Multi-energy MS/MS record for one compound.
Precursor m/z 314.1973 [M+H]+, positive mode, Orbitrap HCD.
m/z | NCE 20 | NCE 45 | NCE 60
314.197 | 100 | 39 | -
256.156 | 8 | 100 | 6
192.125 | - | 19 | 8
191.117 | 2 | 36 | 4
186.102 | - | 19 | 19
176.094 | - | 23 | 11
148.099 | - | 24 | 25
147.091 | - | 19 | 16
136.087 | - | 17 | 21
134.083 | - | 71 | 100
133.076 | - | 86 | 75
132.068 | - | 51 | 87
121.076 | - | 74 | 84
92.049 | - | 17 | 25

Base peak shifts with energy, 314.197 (C17H24N5O+) first, then 134.083 (C8H10N2+) at the top of the ramp.
Exercise: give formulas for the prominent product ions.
256.156 C14H18N5+; 191.117 C11H15N2O+; 186.102 C11H12N3+; 148.099 C9H12N2+; 147.091 C9H11N2+; 136.087 C7H10N3+; 134.083 C8H10N2+; 133.076 C8H9N2+
Formula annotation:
C17H23N5O
Inferred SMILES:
Cc1cnc(NCc2ccnc(N3CCOC(C)C3)c2)nc1C
